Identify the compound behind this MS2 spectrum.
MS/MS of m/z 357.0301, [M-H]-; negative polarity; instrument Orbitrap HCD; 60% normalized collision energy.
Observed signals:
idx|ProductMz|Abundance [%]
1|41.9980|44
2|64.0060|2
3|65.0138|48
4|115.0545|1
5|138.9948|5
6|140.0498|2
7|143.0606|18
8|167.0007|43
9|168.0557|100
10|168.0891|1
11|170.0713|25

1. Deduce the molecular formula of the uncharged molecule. C17H12Cl2N4O
2. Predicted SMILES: O=C(NN=Cc1cn[nH]c1-c1ccccc1)c1ccc(Cl)cc1Cl
